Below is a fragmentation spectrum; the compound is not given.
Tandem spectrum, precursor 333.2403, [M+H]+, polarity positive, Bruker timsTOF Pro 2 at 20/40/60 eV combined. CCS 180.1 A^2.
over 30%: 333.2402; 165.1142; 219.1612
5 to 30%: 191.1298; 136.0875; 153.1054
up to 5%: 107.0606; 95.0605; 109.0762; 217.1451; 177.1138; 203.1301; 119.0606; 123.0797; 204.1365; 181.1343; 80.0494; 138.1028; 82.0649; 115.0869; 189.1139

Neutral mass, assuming [M+H]+: 333.2403 - 1.0073 = 332.2330 Da.
Note: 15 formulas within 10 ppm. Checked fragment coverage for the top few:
C17H28N6O +1.7 ppm, 97%
C16H32N2O5 +5.7 ppm, 77%
C17H33FN2OS +9.8 ppm, 62%
C18H33FO4 -9.8 ppm, 76%
Fragments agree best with C17H28N6O, which has 7 rings plus double bonds and a +1.7 ppm error.
Breaking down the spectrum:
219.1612 C12H19N4+, loss of C5H10N2O
191.1298 C10H15N4+, loss of C7H14N2O
165.1142 C8H13N4+, loss of C9H16N2O
136.0875 C7H10N3+, loss of C10H19N3O
109.0762 C6H9N2+, loss of C11H20N4O
107.0606 C6H7N2+, loss of C11H22N4O
95.0605 C5H7N2+, loss of C12H22N4O
Putative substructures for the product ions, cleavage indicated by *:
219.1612 *C1CCN(c2nc(C)cc(N(C)C)n2)CC1
136.0875 *c1nc(C)cc(N(C)C)n1
95.0605 *c1cc(C)nc(*)n1
The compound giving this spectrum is 1-{1-[4-(dimethylamino)-6-methylpyrimidin-2-yl]piperidin-4-yl}-3-ethylimidazolidin-2-one, C17H28N6O, SMILES CCN1CCN(C2CCN(c3nc(C)cc(N(C)C)n3)CC2)C1=O.
